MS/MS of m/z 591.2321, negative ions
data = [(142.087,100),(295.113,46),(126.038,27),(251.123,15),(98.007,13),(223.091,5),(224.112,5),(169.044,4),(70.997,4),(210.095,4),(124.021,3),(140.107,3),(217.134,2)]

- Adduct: [2M-H]-
- What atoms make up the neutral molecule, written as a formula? C14H20N2O3S
- Which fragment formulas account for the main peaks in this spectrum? 251.123 C13H19N2OS-; 223.091 C11H15N2OS-; 210.095 C11H16NOS-; 169.044 C7H9N2OS-; 142.087 C7H12NO2-; 126.038 C6H8NS-; 98.007 C4H4NS-
- What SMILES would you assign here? c1(C)ncsc1CCC(=O)N1CCC(CC(=O)O)CC1
- Name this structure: 2-{1-[3-(4-methyl-1,3-thiazol-5-yl)propanoyl]piperidin-4-yl}acetic acid
- Instrument: Bruker timsTOF Pro 2
- Energy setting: 60 eV
- Collision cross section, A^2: 244.9
